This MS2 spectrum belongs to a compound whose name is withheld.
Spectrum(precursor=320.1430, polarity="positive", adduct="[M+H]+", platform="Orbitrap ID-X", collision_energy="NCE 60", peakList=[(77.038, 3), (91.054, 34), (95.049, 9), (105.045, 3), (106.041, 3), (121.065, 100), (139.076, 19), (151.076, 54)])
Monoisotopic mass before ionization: 319.1354. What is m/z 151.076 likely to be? C9H11O2+. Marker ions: 121.065 = methoxybenzyl; 91.054 = benzyl/tropylium; 77.038 = phenyl. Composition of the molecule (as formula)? C16H21N3O2S. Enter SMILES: COc1ccc(CNCCCSc2ncccn2)c(OC)c1. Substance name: N-(2,4-dimethoxybenzyl)-N-[3-(2-pyrimidinylsulfanyl)propyl]amine.
